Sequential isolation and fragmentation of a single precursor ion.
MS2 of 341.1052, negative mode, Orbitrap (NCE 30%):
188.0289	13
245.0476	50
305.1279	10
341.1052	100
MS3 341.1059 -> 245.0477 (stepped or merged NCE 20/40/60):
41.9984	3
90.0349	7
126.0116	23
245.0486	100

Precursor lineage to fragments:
C19H18ClN2O2- -(C6H8O)-> C13H10ClN2O-
Adduct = [M-H]-
Formula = C19H19ClN2O2
Smiles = O=C(Nc1cc(C(=O)Nc2ccccc2)ccc1Cl)C1CCCC1
